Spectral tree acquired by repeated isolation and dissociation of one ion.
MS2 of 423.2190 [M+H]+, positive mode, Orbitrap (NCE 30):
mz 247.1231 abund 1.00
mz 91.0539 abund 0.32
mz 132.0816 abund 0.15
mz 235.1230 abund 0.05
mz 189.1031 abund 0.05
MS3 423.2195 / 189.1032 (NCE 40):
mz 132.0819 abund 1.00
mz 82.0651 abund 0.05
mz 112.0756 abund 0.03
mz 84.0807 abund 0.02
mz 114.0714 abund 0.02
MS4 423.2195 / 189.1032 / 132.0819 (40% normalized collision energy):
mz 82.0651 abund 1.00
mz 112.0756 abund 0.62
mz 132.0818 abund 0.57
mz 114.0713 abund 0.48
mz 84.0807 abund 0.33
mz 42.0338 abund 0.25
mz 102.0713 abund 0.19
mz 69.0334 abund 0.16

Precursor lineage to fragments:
C24H28FN4O2+, minus C16H14N2 gives C8H14FN2O2+, minus C2H3NO gives C6H11FNO+
Question: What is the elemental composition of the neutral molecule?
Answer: C24H27FN4O2
Question: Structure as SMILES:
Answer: O=C(CN1CCC(F)(CO)C1)NCc1cn(Cc2ccccc2)nc1-c1ccccc1
